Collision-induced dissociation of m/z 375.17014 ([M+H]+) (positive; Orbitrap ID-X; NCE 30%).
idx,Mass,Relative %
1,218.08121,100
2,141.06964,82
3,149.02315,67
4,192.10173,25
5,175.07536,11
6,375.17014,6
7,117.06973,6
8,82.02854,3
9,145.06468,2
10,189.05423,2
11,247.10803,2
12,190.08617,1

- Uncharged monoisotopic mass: 374.1630
- Which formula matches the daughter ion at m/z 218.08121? C12H12NO3+
- Composition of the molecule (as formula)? C23H22N2O3
- Structural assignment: O=C(NCc1cccc2ccccc12)N1CCC(c2ccc3c(c2)OCO3)C1
